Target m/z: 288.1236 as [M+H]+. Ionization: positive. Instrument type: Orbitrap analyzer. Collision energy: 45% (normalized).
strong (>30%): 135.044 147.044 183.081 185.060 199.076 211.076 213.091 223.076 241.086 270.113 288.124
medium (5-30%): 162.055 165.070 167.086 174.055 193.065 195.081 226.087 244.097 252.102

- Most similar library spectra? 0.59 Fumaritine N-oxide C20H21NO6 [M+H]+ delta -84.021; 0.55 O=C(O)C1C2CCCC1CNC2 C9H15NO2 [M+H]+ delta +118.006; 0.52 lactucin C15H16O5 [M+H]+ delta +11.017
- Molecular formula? C16H17NO4
- Can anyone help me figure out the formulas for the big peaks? 270.113 C16H16NO3+; 241.086 C15H13O3+; 223.076 C15H11O2+; 213.091 C14H13O2+; 211.076 C14H11O2+; 199.076 C13H11O2+; 185.060 C12H9O2+; 135.044 C8H7O2+
- Candidate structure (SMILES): OC1C=C2C3CN(Cc4cc5c(cc43)OCO5)C2CC1O
- Which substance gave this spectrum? Hippagine
- Which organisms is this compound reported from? Pancratium maritimum, Pancratium canariense, Pancratium sickenbergeri, Hippeastrum vittatum
